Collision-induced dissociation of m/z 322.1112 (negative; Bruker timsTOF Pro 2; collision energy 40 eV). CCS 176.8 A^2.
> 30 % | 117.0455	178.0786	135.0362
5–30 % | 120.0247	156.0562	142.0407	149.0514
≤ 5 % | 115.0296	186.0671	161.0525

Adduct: [M-H]-
Neutral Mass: 323.1182
Precursor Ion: C17H13FN5O-
Formula: C17H14FN5O
Name: N-{2-[(2-cyano-3-fluorophenyl)amino]ethyl}-1H-pyrrolo[2,3-b]pyridine-3-carboxamide
Smiles: N#Cc1c(F)cccc1NCCNC(=O)c1c[nH]c2ncccc12
